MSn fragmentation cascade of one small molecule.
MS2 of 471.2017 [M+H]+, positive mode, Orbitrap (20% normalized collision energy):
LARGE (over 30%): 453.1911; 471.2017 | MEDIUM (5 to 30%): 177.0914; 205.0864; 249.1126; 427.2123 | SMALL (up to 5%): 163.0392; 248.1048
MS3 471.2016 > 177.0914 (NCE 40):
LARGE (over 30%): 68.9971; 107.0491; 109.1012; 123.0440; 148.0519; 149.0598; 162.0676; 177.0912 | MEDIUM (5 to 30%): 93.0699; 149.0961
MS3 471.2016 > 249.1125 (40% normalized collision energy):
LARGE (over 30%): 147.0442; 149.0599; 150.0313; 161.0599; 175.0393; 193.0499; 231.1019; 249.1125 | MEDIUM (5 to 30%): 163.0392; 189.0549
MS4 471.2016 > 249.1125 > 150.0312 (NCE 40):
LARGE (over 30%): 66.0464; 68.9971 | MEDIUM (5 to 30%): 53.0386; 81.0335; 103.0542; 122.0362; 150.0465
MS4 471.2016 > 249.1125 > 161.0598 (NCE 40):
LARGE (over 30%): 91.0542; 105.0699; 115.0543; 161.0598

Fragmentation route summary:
C26H31O8+ -(C15H18O6)-> C11H13O2+
C26H31O8+ -(C12H14O4)-> C14H17O4+ -(C6H11O)-> C8H6O3+
C26H31O8+ -(C12H14O4)-> C14H17O4+ -(C4H8O2)-> C10H9O2+
formula: C26H30O8
smiles: CCCCCc1cc2cc(O)cc(Oc3c(O)cc(O)c(C(=O)O)c3CCCCC)c2c(=O)o1
